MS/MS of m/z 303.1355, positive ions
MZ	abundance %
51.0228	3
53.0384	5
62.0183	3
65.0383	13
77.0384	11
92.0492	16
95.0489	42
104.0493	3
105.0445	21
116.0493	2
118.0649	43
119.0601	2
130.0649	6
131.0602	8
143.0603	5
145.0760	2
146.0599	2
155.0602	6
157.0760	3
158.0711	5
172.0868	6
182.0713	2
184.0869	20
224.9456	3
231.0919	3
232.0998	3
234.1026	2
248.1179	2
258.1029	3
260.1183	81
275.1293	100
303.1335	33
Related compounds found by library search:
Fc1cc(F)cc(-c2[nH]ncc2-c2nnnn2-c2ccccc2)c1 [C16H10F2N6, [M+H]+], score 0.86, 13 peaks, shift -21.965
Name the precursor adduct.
[M+H]+
Empirical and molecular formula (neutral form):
C17H14N6
Putative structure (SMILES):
Cc1c(-c2nnnn2-c2ccccc2)cnn1-c1ccccc1
Compound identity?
5-(5-methyl-1-phenyl-1H-pyrazol-4-yl)-1-phenyl-1H-tetraazole
MS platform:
Orbitrap ID-X
Collision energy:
merged NCE 20/30/60
